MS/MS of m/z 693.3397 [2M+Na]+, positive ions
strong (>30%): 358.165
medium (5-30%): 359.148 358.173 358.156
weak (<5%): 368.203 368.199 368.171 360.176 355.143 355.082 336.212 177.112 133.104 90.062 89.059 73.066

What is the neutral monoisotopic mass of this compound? 335.1746. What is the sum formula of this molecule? C19H21N5O. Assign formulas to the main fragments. 358.165 C19H21N5NaO+. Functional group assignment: amide; benzene ring; piperidine. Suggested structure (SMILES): Cc1ccc(C(=O)N2CCC(Nc3ncnn4cccc34)CC2)cc1. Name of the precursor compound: 1-(4-methylbenzoyl)-N-{pyrrolo[2,1-f][1,2,4]triazin-4-yl}piperidin-4-amine. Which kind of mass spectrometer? Bruker timsTOF Pro 2. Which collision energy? 20/40/60 eV combined. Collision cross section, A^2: 275.6.
